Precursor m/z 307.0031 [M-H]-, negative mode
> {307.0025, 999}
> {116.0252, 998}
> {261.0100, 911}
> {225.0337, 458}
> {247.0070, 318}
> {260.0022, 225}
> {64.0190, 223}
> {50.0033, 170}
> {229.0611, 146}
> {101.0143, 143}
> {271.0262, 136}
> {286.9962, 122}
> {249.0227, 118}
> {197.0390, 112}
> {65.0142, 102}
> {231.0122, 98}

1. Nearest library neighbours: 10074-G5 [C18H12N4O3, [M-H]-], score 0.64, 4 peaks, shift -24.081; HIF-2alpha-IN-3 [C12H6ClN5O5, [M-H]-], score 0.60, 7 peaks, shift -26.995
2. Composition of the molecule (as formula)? C12H6ClFN4O3
3. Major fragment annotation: 286.9962 C12H4ClN4O3-; 271.0262 C12H4FN4O3-; 261.0100 C12H5ClFN3O-; 260.0022 C12H4ClFN3O-; 247.0070 C12H5ClFN2O-; 225.0337 C12H4FN3O-; 116.0252 C6H2N3-; 101.0143 C6HN2-
4. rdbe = 11
5. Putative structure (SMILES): O=[N+]([O-])c1c(Nc2cc(F)cc(Cl)c2)ccc2nonc12
6. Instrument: Orbitrap ID-X, MSn scans merged into one pseudo-MS2
7. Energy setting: NCE 20/30/40/60 merged
